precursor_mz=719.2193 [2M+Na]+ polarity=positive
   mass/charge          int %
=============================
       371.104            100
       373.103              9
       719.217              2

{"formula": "C17H20N2O4S", "instrument": "Bruker timsTOF Pro 2", "collision_energy": "20 eV", "ccs": "258.9"}
